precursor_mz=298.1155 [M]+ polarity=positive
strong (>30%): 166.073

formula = C11H16N5O5+
smiles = Cn1c[n+](C2OC(CO)C(O)C2O)c2[nH]c(N)nc(=O)c21
instrument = Orbitrap ID-X
collision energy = NCE 20%
